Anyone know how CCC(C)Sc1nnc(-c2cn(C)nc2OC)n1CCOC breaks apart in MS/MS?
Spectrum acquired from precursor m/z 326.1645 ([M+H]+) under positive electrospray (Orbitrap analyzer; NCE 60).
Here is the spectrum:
<pre>
59.049   1.000,
137.058   0.051,
138.066   0.263,
151.061   0.029,
153.077   0.046,
180.034   0.046,
197.036   0.124,
212.060   0.507,
222.045   0.038,
223.052   0.125,
238.076   0.151,
270.102   0.090
</pre>
